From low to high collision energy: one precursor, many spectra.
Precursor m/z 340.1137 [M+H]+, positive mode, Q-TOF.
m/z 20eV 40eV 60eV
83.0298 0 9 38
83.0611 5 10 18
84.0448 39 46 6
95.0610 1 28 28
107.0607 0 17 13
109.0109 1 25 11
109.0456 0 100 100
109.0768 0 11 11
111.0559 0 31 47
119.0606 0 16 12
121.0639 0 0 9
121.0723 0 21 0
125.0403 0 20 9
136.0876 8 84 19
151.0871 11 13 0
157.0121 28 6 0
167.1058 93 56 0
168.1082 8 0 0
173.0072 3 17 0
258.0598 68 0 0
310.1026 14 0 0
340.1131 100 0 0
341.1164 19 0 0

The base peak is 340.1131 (C15H19FN3O3S+) when the collision energy is low and 109.0456 (C7H6F+) when it is high.
{"fragments": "310.1026 C14H17FN3O2S+, 258.0598 C11H13FNO3S+, 173.0072 C7H6FO2S+, 157.0121 C7H6FOS+, 151.0871 C8H11N2O+, 119.0606 C7H7N2+, 109.0456 C7H6F+, 109.0109 C6H5S+", "formula": "C15H18FN3O3S", "smiles": "Cc1cccc(S(=O)(=O)NC2CCOC2c2cnn(C)c2)c1F"}
